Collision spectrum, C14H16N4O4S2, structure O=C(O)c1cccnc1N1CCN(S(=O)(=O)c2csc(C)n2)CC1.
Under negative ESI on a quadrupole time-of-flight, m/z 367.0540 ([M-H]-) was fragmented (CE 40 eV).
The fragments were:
strong, >30%	119.061 [C7H7N2-]
medium, 5-30%	92.051	93.047 [C5H5N2-]
weak, <5%	98.007 [C4H4NS-]	117.045 [C7H5N2-]	202.996	226.066 [C9H12N3O2S-]	323.065 [C13H15N4O2S2-]
Ion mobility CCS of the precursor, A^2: 179.9
